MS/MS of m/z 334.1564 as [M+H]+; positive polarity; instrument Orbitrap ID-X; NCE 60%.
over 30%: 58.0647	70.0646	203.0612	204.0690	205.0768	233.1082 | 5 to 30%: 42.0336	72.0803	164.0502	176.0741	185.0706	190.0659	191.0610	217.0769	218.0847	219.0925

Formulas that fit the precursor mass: C9H22ClF2N7O2 (-0.1 ppm), C17H20FN3O3 (+0.8 ppm), C18H24NO3P (-0.8 ppm), C12H23F4N3OS (-2.0 ppm), C11H21FN7O2P (+3.9 ppm); 24 CHNOPSFCl formulas within 5 ppm. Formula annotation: C17H20FN3O3. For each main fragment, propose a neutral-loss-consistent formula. 233.1082 C13H14FN2O+; 205.0768 C11H10FN2O+; 204.0690 C11H9FN2O+; 203.0612 C11H8FN2O+; 185.0706 C11H9N2O+; 176.0741 C10H9FN2+; 70.0646 C4H8N+; 58.0647 C3H8N+. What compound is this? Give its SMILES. CCn1cc(C(=O)O)c(=O)c2cc(F)c(N3CCN(C)CC3)cc21. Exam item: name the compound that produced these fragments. Pefloxacin.
